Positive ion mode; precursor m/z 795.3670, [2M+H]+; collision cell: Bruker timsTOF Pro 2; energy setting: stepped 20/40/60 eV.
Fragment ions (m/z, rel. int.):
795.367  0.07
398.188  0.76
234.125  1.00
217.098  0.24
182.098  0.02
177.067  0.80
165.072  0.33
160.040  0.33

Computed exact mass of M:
397.1802
State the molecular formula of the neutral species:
C22H24FN3O3
Give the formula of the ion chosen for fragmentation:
C44H49F2N6O6+
Total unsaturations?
12
Give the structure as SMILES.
O=C(NCc1cccc(C(=O)NC2CC2)c1)NC1CCCOc2c(F)cccc21
Which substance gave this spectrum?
N-cyclopropyl-3-({[(9-fluoro-2,3,4,5-tetrahydro-1-benzoxepin-5-yl)carbamoyl]amino}methyl)benzamide
